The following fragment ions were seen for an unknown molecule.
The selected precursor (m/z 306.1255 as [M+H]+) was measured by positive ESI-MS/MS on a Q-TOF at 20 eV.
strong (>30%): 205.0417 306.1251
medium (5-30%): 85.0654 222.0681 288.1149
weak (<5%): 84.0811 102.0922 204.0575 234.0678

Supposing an [M+H]+ ion, M works out to 306.1255 - 1.0073 = 305.1182 Da.
Mass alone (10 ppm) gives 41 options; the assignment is C15H16FN3O3, error +2.1 ppm, RDBE 9.
Major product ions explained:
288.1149 C15H15FN3O2+, loss of water (H2O)
222.0681 C10H9FN3O2+, loss of C5H8O
205.0417 C10H6FN2O2+, loss of C5H11NO
85.0654 C5H9O+, loss of C10H8FN3O2
Substructures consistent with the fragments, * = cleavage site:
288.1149 *c1cn(-c2ccccc2F)nc1C(=O)NCC1CCCO1
222.0681 *NC(=O)c1nn(-c2ccccc2F)cc1O
205.0417 *C(=O)c1nn(-c2ccccc2F)cc1O
85.0654 *CC1CCCO1
Solution: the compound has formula C15H16FN3O3 and SMILES O=C(NCC1CCCO1)c1nn(-c2ccccc2F)cc1O.
